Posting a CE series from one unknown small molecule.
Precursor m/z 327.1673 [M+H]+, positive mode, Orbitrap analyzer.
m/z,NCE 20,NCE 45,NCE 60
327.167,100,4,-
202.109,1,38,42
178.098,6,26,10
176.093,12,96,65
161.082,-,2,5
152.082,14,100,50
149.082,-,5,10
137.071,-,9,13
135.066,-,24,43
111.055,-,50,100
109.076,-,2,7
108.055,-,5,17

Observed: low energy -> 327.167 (C15H19N8O+) base peak; high energy -> 111.055 (C5H7N2O+) base peak.
Q: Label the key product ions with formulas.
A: 202.109 C10H12N5+, 178.098 C9H12N3O+, 176.093 C8H10N5+, 152.082 C7H10N3O+, 149.082 C7H9N4+, 137.071 C7H9N2O+, 135.066 C6H7N4+, 111.055 C5H7N2O+
Q: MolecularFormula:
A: C15H18N8O
Q: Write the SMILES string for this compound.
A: COc1cc(N2CCN(c3nccn4c(C)nnc34)CC2)ncn1
